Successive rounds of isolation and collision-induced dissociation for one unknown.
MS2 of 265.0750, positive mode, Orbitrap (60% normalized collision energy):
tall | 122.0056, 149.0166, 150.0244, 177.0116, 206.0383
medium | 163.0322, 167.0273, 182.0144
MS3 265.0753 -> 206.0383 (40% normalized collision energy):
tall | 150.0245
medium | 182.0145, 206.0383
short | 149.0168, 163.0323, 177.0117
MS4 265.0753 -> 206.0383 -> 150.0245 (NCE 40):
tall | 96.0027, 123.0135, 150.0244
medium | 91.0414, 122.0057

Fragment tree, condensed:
C11H13N4O2S+ -(C2H5NO)-> C9H8N3OS+ -(C2H2NO)-> C7H6N2S+
adduct: [M+H]+
formula: C11H12N4O2S
smiles: NC(=O)CCNC(=O)c1ccc2nc(N)sc2c1
